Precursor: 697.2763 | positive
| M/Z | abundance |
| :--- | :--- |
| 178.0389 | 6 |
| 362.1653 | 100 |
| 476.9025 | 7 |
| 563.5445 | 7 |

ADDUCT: [2M+Na]+
FORMULA: C19H19N3O3
PRECURSOR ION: C38H38N6NaO6+
SMILES: COC(=O)NCc1ccc(NC(=O)c2cccc3c2ccn3C)cc1
INSTRUMENT: Bruker timsTOF Pro 2
COLLISION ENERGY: 20 eV
CCS: 264.1
